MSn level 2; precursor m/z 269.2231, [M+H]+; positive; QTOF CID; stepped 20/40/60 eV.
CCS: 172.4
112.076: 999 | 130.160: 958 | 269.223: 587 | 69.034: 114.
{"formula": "C15H28N2O2", "fragments": "130.160 C8H20N+; 112.076 C6H10NO+; 69.034 C4H5O+", "groups": "amide, lactam", "smiles": "CCCCN(CCCC)C(=O)C1CC(C)CC(=O)N1"}
